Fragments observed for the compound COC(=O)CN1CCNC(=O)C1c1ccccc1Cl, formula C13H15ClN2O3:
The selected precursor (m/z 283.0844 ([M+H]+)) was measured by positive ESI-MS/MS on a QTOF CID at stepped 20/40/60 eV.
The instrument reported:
89.039 8 C7H5+
99.000 4
116.071 8 C5H10NO2+
125.016 100 C7H6Cl+
130.072 7 C5H10N2O2+
140.026 5 C7H7ClN+
152.027 39 C8H7ClN+
182.037 4 C9H9ClNO+
212.048 68 C10H11ClNO2+
255.090 90 C12H16ClN2O2+
283.084 9 C13H16ClN2O3+
CCS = 157.3
